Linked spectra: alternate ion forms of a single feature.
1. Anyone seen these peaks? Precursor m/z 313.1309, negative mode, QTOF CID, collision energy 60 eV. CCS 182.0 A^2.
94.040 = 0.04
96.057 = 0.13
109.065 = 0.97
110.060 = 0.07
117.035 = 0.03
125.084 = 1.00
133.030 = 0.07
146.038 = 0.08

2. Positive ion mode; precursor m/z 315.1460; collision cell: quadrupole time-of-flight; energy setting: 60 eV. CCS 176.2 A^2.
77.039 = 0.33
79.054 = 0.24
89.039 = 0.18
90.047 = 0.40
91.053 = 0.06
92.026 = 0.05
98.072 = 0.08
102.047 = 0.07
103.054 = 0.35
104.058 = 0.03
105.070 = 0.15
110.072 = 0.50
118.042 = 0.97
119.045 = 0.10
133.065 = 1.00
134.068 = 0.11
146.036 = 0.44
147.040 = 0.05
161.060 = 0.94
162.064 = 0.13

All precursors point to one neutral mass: 314.1382 from 313.1309 as [M-H]-; 314.1387 from 315.1460 as [M+H]+.
- Which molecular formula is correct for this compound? C16H18N4O3
- MS2 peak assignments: from the [M-H]- precursor, 133.030 C8H5O2-, 125.084 C5H9N4-, 117.035 C8H5O-, 96.057 C4H6N3-, 94.040 C4H4N3-
- Top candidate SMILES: CCc1nc(CNC(=O)Cc2coc3cc(OC)ccc23)n[nH]1
- Which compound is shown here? N-[(5-ethyl-1H-1,2,4-triazol-3-yl)methyl]-2-(6-methoxy-1-benzofuran-3-yl)acetamide
